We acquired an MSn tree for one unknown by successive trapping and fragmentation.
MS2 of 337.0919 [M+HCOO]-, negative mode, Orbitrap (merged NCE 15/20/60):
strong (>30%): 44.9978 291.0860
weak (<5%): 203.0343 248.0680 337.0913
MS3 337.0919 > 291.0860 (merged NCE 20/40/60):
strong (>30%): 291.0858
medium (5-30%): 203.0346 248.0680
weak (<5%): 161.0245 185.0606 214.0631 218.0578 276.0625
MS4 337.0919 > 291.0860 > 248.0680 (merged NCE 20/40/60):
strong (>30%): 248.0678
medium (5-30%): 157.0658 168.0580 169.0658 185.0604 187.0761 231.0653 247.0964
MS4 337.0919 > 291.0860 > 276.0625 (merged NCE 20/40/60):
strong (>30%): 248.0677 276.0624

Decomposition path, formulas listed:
C16H17O8- -(CH2O2)-> C15H15O6- -(C2H3O)-> C13H12O5-
C16H17O8- -(CH2O2)-> C15H15O6- -(CH3)-> C14H12O6-
Give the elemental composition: C15H16O6. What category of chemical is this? 2-benzopyrans. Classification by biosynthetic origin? Shikimates and Phenylpropanoids / Coumarins. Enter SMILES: COc1cc(O)c2c(c1)C1=CC(O)C(O)CC1(C)OC2=O. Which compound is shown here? Altenuene.
